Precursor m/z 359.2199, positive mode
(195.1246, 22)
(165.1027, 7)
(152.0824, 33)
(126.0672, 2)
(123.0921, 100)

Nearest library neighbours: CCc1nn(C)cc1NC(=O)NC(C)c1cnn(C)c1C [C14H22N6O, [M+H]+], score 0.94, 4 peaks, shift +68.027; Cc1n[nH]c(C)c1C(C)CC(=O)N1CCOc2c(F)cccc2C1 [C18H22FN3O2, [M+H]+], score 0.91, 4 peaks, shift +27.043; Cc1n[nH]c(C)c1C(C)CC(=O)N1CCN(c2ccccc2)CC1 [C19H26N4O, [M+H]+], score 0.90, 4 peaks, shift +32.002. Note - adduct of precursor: [M+H]+. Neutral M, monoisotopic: 358.2117. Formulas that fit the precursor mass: C20H29F3O2 (+1.8 ppm), C18H26N6O2 (+2.5 ppm), C26H27F (+8.2 ppm), C11H31N6O5P (+9.1 ppm), C16H25F3N6 (+9.3 ppm); 39 CHNOPSFCl formulas within 10 ppm. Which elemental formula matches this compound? C18H26N6O2. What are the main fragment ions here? 195.1246 C9H15N4O+; 152.0824 C7H10N3O+; 123.0921 C7H11N2+. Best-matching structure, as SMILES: c1(OC)ccnc(N2CCN(C(=O)CCc3c(C)nn(C)c3C)CC2)n1. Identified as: 1-[4-(4-methoxypyrimidin-2-yl)piperazin-1-yl]-3-(1,3,5-trimethyl-1H-pyrazol-4-yl)propan-1-one. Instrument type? Bruker timsTOF Pro 2. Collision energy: 40 eV. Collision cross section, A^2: 177.7.
